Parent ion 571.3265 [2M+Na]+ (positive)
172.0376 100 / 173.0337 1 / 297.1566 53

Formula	C16H22N2O2
Fragments	297.1566 C16H22N2NaO2+; 172.0376 C8H7NNaO2+
Smiles	Cc1cc(C)c(C(=O)N2CC3CCCCC3C2)c(=O)[nH]1
Instrument	Bruker timsTOF Pro 2
Collision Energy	60 eV
Ccs	245.8
